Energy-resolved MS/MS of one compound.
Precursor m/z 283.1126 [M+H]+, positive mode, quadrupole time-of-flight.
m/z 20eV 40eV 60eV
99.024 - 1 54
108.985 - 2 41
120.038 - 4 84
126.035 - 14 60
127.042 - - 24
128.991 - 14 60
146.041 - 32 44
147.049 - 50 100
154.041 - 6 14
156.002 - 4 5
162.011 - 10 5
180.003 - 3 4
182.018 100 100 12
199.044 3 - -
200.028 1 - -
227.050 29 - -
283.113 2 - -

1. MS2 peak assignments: 227.050 C9H9ClFN4+, 154.041 C9H4N3+, 128.991 C6H3ClF+, 108.985 C6H2Cl+
2. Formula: C13H16ClFN4
3. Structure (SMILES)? CC(C)(C)NCc1cn(-c2cc(F)cc(Cl)c2)nn1
